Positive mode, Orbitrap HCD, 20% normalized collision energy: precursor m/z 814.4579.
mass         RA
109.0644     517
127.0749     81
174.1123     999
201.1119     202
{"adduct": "[M+H]+", "formula": "C41H67NO15", "fragments": "201.1119 C10H17O4+; 174.1123 C8H16NO3+; 109.0644 C7H9O+", "class": "Organic oxygen compounds > Organooxygen compounds > Carbohydrates and carbohydrate conjugates", "np_class": "Polyketides / Macrolides", "smiles": "CCC(=O)OC1CC(=O)OC(C)CC=CC=CC(O)C(C)CC(CC=O)C(OC2OC(C)C(OC3CC(C)(O)C(OC(=O)CC)C(C)O3)C(N(C)C)C2O)C1OC", "name": "Midecamycin", "main_family": "Streptomycetaceae"}
